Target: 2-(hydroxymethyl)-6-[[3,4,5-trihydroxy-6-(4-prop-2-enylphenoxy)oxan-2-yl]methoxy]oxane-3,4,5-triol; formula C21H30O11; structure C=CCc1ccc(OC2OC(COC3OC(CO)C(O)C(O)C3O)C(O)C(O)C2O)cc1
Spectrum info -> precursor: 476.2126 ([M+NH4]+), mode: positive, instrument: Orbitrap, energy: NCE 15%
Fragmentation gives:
145.050 1000
163.060 680
325.113 352
85.028 325
127.039 217
289.092 73
97.028 63
180.087 47
